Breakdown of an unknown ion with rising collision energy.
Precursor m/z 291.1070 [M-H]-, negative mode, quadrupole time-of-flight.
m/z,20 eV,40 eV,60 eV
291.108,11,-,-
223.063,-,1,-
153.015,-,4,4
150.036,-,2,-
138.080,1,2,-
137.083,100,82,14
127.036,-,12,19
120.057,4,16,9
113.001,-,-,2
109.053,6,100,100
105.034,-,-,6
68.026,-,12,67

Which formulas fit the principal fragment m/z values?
137.083 C6H9N4-, 127.036 C7H5F2-, 120.057 C6H6N3-, 68.026 C2H2N3-
Empirical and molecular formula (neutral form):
C14H14F2N4O
Any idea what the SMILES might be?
O=C(Cc1cccc(F)c1F)NC1(c2nnc[nH]2)CCC1
